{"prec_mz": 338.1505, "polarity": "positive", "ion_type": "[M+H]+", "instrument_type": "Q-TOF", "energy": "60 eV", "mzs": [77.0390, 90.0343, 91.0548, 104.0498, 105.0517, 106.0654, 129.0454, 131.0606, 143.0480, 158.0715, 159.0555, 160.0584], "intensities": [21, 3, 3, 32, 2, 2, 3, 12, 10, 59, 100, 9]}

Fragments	159.0555 C9H7N2O+; 158.0715 C9H8N3+; 143.0480 C10H7O+; 131.0606 C8H7N2+; 104.0498 C7H6N+; 77.0390 C6H5+
Diagnostic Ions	91.0548 = benzyl/tropylium, 77.0390 = phenyl
Formula	C19H19N3O3
Groups	amide, alcohol, benzene ring, pyrazole
Smiles	c1cccc2c(C(=O)N3CCOc4ccccc4C3CO)nn(C)c12
